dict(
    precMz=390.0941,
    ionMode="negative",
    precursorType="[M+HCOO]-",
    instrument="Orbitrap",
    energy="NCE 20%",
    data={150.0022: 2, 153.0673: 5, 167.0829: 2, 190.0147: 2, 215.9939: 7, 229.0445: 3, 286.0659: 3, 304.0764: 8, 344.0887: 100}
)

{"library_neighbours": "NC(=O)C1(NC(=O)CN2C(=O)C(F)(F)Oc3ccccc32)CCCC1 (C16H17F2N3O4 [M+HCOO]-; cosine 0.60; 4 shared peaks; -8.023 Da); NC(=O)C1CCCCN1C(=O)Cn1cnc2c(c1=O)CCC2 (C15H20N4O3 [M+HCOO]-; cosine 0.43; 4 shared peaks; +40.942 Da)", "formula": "C14H17F2N3O3S", "fragments": "344.0887 C14H16F2N3O3S-; 304.0764 C14H14N3O3S-; 153.0673 C7H9N2O2-", "smiles": "CNC(=O)C1CCCN1C(=O)CNC(=O)c1ccsc1C(F)F"}
